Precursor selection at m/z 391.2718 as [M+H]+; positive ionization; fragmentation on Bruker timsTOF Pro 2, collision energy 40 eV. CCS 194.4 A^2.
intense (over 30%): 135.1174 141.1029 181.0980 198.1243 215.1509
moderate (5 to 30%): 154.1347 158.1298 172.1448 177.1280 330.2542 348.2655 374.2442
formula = C21H34N4O3
smiles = NC(=O)N1CCCC(CNC(=O)CNC(=O)CC23CC4CC(CC(C4)C2)C3)C1
name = 3-({2-[2-(adamantan-1-yl)acetamido]acetamido}methyl)piperidine-1-carboxamide
